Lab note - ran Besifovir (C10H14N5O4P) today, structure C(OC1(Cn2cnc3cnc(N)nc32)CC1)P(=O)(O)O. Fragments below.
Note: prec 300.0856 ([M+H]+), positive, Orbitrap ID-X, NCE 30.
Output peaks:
136.062/100 <C5H6N5+>
71.049/17 <C4H7O+>
165.031/8 <C5H10O4P+>
113.000/6 <CH6O4P+>
